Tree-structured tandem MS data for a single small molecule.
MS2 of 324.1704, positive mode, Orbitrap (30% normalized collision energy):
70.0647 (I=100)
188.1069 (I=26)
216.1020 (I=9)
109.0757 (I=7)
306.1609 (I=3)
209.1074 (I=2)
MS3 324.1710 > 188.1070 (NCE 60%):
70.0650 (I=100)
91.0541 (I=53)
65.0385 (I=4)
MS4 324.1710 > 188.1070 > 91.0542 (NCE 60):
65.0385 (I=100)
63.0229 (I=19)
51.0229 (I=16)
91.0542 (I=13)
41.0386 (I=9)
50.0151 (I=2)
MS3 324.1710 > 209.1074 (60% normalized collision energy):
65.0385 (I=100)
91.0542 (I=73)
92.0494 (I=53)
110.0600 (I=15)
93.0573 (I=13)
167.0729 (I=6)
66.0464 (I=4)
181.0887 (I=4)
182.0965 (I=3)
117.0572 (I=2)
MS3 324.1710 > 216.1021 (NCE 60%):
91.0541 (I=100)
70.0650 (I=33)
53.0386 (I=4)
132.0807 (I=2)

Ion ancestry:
C19H22N3O2+ -(C7H8N2O)-> C12H14NO+ -(C5H7NO)-> C7H7+
C19H22N3O2+ -(C6H8N2)-> C13H14NO2+
Question: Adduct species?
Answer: [M+H]+
Question: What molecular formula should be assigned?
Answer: C19H21N3O2
Question: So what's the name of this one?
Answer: N-(6-methylpyridin-2-yl)-1-(2-phenylacetyl)pyrrolidine-2-carboxamide
Question: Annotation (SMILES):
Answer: Cc1cccc(NC(=O)C2CCCN2C(=O)Cc2ccccc2)n1
